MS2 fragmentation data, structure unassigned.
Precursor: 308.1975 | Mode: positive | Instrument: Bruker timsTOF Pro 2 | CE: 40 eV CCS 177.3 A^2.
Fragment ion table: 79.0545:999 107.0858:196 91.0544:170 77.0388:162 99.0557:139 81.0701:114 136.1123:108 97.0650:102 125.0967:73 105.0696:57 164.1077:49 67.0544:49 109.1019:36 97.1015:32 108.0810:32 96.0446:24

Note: [M+H]+ assumed; M = 308.1975 - 1.0073 = 307.1902 Da.
Candidate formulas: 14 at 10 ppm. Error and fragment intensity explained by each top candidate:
C9H25N9OS -0.2 ppm, 81%
C16H25N3O3 +2.1 ppm, 100%
C10H26N7O2P +5.4 ppm, 81%
C14H22FN7 -6.0 ppm, 83%
C9H22FN9O2 +7.1 ppm, 83%
The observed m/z 164.1077 matches C10H14NO+, which is contained in C16H25N3O3 and absent from C14H22FN7.
The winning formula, C16H25N3O3, shows a +2.1 ppm deviation and RDBE 6.
What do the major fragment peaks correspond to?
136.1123 C9H14N+, loss of C7H12N2O3
107.0858 C8H11+, loss of C8H15N3O3
99.0557 C4H7N2O+, loss of C12H19NO2
91.0544 C7H7+, loss of C9H19N3O3
81.0701 C6H9+, loss of C10H17N3O3
79.0545 C6H7+, loss of C10H19N3O3
77.0388 C6H5+, loss of C10H21N3O3
Identified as 2-({3-ethoxyspiro[3.4]octan-1-yl}amino)-N-(5-methyl-1,2-oxazol-3-yl)acetamide (C16H25N3O3); SMILES: CCOC1CC(NCC(=O)Nc2cc(C)on2)C12CCCC2
